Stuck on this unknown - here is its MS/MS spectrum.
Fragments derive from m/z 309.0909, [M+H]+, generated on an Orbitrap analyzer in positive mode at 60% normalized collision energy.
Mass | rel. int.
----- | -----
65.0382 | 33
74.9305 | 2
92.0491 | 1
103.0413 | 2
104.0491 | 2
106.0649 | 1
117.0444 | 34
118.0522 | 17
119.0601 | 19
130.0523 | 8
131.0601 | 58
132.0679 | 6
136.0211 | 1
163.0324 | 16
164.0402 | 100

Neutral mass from [M+H]+: 309.0909 - 1.0073 = 308.0836 Da.
5 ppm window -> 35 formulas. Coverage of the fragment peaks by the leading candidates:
C14H16N2O4S +1.8 ppm, 99%
C15H12N6S -2.6 ppm, 99%
C9H11F3N6O3 -2.8 ppm, 66%
Equal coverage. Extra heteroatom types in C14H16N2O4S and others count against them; C15H12N6S stands (-2.6 ppm, RDBE 13).
Interpreting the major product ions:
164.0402 C8H8N2S+, loss of C7H5N4
163.0324 C8H7N2S+, loss of C7H6N4
131.0601 C8H7N2+, loss of C7H6N4S
130.0523 C8H6N2+, loss of C7H7N4S
119.0601 C7H7N2+, loss of C8H6N4S
118.0522 C7H6N2+, loss of C8H7N4S
117.0444 C7H5N2+, loss of C8H8N4S
The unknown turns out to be 1-methyl-2-[(1-phenyl-1H-tetraazol-5-yl)sulfanyl]-1H-benzimidazole; its formula is C15H12N6S and its SMILES is c1cccc2c1nc(Sc1nnnn1-c1ccccc1)n2C.
